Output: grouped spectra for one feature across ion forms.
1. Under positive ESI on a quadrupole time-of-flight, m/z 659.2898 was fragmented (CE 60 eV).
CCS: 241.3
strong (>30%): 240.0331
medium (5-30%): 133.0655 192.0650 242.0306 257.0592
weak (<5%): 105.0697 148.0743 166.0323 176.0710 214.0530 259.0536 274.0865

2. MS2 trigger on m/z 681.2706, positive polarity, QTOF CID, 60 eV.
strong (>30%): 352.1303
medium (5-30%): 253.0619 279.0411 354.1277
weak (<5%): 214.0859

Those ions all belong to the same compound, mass 329.1413 from 659.2898 as [2M+H]+, 329.1407 from 681.2706 as [2M+Na]+.
{"formula": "C14H23N3O4S", "fragments": "from the [2M+Na]+ precursor, 352.1303 C14H23N3NaO4S+, 279.0411 C10H12N2NaO4S+, 253.0619 C9H14N2NaO3S+", "name": "3-tert-butyl-1-[2-(4-methoxy-3-sulfamoylphenyl)ethyl]urea", "smiles": "COc1ccc(CCNC(=O)NC(C)(C)C)cc1S(N)(=O)=O"}
